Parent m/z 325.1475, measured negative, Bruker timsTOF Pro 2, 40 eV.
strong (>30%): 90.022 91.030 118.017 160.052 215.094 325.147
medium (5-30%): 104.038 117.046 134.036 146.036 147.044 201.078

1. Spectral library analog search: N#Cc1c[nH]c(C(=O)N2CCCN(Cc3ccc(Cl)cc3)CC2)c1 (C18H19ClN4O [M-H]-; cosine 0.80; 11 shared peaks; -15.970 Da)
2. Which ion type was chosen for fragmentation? [M-H]-
3. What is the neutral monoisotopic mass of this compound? 326.1543
4. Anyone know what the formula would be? C18H19FN4O
5. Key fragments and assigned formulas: 118.017 C6H2N2O-; 91.030 C5H3N2-; 90.022 C5H2N2-
6. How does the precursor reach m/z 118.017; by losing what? C12H16FN2
7. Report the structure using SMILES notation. C1(C)CN(Cc2ccc(F)cc2)CCN1C(=O)c1cc(C#N)c[nH]1
